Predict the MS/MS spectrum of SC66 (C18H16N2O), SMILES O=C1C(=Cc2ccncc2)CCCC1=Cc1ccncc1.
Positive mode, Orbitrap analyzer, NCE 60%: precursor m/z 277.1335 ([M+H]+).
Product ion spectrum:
79.0414 392
80.0493 657
93.0571 985
106.0649 276
118.0649 385
130.0649 477
156.0805 999
170.0963 246
184.0756 281
221.1073 243
247.1226 693
249.1384 248
